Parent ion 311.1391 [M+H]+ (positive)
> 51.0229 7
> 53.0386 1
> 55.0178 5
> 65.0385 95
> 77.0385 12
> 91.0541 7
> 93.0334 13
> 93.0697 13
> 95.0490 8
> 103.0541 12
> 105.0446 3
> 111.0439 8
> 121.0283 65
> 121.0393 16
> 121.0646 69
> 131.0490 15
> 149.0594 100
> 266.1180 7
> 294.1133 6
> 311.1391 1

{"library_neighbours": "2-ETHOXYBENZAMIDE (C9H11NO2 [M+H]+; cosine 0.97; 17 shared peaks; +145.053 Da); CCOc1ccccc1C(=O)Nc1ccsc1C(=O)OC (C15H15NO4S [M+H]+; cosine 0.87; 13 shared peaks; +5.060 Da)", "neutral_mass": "310.1317", "candidate_formulas": "C9H20FN6O3P (-0.1 ppm), C18H18N2O3 (+0.3 ppm), C11H18N8OS (-1.9 ppm), C15H19FN2O4 (-3.4 ppm); 20 CHNOPSFCl formulas within 5 ppm", "formula": "C18H18N2O3", "fragments": "149.0594 C9H9O2+, 131.0490 C9H7O+, 121.0646 C8H9O+, 121.0283 C7H5O2+, 93.0697 C7H9+, 93.0334 C6H5O+, 77.0385 C6H5+, 65.0385 C5H5+", "name": "1-(2-ethoxybenzoyl)indoline-2-carboxamide", "smiles": "CCOc1ccccc1C(=O)N1c2ccccc2CC1C(N)=O", "instrument": "Orbitrap ID-X, MSn scans merged into one pseudo-MS2", "collision_energy": "NCE 15/20/40/60 merged"}
